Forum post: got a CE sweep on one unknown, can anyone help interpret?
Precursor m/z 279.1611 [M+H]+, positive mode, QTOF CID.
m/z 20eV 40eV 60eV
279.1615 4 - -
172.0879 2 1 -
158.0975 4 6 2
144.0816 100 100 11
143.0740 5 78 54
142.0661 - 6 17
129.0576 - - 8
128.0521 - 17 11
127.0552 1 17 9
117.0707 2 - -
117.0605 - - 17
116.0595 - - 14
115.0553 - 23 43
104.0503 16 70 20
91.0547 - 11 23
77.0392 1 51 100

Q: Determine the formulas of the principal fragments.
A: 115.0553 C9H7+, 104.0503 C7H6N+, 91.0547 C7H7+, 77.0392 C6H5+
Q: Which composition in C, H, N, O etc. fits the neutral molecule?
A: C17H18N4
Q: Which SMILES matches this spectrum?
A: Cc1cccc(NC(C)c2cn(-c3ccccc3)nn2)c1
